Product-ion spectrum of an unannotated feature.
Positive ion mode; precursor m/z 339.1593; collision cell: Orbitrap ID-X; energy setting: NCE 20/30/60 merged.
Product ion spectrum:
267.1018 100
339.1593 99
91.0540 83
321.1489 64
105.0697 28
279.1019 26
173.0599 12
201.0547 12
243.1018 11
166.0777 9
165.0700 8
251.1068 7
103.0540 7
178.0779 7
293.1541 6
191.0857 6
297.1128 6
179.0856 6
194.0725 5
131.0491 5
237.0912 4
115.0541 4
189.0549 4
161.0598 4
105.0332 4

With [M+H-H2O]+ as the ion type, we get M = 339.1593 + 17.0033 = 356.1626.
Filtering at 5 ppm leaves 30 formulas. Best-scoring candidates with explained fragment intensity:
C21H24O5 +0.6 ppm, 100%
C14H24N6O3S -1.3 ppm, 91%
C16H25ClN4O3 +3.0 ppm, 87%
Record: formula C21H24O5; mass accuracy +0.6 ppm; RDBE 10; chosen by fragment support.
Here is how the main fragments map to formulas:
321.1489 C21H21O3+, loss of water (H2O)
279.1019 C18H15O3+, loss of C3H8O
267.1018 C17H15O3+, loss of C4H8O
105.0697 C8H9+, loss of C13H14O4
91.0540 C7H7+, loss of C14H16O4; benzyl/tropylium
Structure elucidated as COc1cc(CCc2ccccc2)c(C(=O)O)c2c1CC(C(C)(C)O)O2; its formula is C21H24O5.
